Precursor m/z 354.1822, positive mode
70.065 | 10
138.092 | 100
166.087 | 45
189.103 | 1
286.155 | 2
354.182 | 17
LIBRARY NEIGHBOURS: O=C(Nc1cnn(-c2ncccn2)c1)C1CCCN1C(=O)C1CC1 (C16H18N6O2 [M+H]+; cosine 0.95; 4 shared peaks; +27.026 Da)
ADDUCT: [M+H]+
FORMULA: C20H23N3O3
FRAGMENTS: 166.087 C9H12NO2+; 138.092 C8H12NO+; 70.065 C4H8N+
DIAGNOSTIC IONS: 70.065 = pyrrolinium (proline/pyrrolidine immonium)
SMILES: Cc1nc(-c2ccc(NC(=O)C3CCCN3C(=O)C3CC3)cc2)oc1C
INSTRUMENT: Bruker timsTOF Pro 2
COLLISION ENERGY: 20 eV
CCS: 195.9
